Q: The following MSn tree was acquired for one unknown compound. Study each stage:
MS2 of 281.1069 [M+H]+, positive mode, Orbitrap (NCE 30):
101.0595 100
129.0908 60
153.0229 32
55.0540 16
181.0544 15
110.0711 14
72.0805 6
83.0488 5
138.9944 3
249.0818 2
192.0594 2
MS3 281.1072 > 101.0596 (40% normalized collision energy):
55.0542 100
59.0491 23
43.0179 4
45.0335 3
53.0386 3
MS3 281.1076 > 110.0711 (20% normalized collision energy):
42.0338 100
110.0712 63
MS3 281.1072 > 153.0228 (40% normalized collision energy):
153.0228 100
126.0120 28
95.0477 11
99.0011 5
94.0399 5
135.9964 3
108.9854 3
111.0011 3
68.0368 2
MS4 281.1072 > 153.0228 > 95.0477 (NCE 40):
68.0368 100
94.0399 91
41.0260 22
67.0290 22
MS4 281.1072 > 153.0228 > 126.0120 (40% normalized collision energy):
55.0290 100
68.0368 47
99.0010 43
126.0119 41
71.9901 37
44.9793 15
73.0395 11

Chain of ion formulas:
C12H17N4O2S+ -(C7H8N4S)-> C5H9O2+
C12H17N4O2S+ -(C7H12O2)-> C5H5N4S+ -(CHN)-> C4H4N3S+
Give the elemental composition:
C12H16N4O2S
Putative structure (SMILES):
CCOC(=O)CCC(C)Sc1nc2ncncc2[nH]1
